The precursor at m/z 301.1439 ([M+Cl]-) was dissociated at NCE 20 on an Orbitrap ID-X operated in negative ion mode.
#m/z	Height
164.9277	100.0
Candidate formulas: C13H22N4O2 (+0.8 ppm), C10H23FN4O3 (-3.5 ppm), C8H23ClN8 (+4.1 ppm). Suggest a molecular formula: C13H22N4O2. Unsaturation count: 5.
